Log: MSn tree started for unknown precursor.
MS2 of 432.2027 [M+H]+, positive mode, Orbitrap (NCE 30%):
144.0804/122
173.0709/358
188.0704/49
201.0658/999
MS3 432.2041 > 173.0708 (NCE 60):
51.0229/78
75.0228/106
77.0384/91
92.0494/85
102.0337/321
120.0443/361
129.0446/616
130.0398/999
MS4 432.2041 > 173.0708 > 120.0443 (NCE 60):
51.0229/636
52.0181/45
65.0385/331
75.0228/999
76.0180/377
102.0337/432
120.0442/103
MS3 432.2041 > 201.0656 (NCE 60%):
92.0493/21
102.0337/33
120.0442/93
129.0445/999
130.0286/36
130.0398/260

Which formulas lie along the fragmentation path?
C24H26N5O3+ -(C14H17N3O2)-> C10H9N2O+ -(C3H3N)-> C7H6NO+
C24H26N5O3+ -(C13H17N3O)-> C11H9N2O2+
Formula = C24H25N5O3
Smiles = CC(NC(=O)C(C)n1cnc2ccccc2c1=O)C(=O)NCCc1c[nH]c2ccccc12
